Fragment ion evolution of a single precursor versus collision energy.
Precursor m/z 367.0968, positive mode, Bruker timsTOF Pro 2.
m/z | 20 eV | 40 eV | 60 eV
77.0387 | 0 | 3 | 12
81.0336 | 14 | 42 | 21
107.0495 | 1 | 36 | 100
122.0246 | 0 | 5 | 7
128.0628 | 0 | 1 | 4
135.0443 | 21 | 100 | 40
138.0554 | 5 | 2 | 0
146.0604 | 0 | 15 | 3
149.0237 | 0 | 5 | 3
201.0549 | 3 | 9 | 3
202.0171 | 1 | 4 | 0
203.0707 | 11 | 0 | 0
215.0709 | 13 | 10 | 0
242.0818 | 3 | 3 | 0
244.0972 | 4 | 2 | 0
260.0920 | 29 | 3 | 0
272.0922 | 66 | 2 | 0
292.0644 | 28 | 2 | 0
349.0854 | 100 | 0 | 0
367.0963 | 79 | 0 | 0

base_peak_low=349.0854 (C16H17N2O5S+); base_peak_high=107.0495 (C7H7O+)
- Anyone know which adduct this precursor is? [M+H]+
- Which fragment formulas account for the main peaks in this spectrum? 349.0854 C16H17N2O5S+, 292.0644 C14H14NO4S+, 272.0922 C15H14NO4+, 260.0920 C14H14NO4+, 146.0604 C9H8NO+, 135.0443 C8H7O2+, 107.0495 C7H7O+, 81.0336 C5H5O+
- Neutral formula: C16H18N2O6S
- Structure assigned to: 4-({1-[5-(methanesulfonamidomethyl)furan-2-yl]-N-methylformamido}methyl)benzoic acid
- Please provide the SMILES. CN(Cc1ccc(C(=O)O)cc1)C(=O)c1ccc(CNS(C)(=O)=O)o1
